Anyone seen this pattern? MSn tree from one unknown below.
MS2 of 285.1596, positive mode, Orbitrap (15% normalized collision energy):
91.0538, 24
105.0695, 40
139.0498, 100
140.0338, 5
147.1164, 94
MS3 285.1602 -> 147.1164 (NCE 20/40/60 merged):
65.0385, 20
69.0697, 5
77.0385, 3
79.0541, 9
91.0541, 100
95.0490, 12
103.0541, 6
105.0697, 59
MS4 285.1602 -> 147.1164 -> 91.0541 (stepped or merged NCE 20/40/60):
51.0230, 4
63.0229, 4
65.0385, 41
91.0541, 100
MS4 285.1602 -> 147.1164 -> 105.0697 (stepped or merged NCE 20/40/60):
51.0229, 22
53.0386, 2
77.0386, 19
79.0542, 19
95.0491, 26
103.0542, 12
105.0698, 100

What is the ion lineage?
C17H21N2O2+ -(C6H6N2O2)-> C11H15+ -(C4H8)-> C7H7+
C17H21N2O2+ -(C6H6N2O2)-> C11H15+ -(C3H6)-> C8H9+
1. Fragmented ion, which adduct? [M+H]+
2. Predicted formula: C17H20N2O2
3. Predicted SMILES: CC(C)(C)C(NC(=O)c1cccc(=O)[nH]1)c1ccccc1
